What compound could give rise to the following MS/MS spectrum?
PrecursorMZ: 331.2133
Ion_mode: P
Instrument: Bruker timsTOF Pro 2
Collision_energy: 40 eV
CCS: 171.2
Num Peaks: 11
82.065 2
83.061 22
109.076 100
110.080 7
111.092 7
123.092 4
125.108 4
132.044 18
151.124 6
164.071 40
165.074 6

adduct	[M+H]+
formula	C18H26N4O2
smiles	C(C)(C)n1ncc(C(C)NCc2ccc(NC(=O)OC)cc2)c1C
